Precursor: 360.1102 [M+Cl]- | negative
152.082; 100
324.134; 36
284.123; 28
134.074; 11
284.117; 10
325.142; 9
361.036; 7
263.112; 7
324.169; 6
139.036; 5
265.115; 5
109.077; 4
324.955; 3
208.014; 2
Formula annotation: C16H18F3N3O. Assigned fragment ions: 325.142 C16H18F3N3O-, 324.134 C16H17F3N3O-, 284.123 C16H15FN3O-, 152.082 C7H10N3O-, 139.036 C8H5F2-. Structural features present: amide, benzene ring, pyrazole, trifluoromethyl. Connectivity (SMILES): CCCc1cc(C(=O)NCC(c2ccccc2)C(F)(F)F)[nH]n1. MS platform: Bruker timsTOF Pro 2. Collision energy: stepped 20/40/60 eV. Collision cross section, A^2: 254.3.
